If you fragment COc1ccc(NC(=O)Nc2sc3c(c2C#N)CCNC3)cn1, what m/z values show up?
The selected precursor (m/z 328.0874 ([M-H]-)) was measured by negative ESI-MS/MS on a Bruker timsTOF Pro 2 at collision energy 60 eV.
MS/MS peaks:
picco 92.050 int. 46 C6H6N- | picco 108.033 int. 999 | picco 115.029 int. 118 | picco 117.046 int. 185 | picco 129.032 int. 63 | picco 130.042 int. 29 | picco 134.006 int. 40 C7H4NS- | picco 142.039 int. 44 | picco 142.041 int. 29 | picco 144.054 int. 27 | picco 144.057 int. 82 | picco 149.016 int. 53 | picco 149.018 int. 40 C7H5N2S- | picco 151.035 int. 88 C7H7N2S- | picco 161.014 int. 27
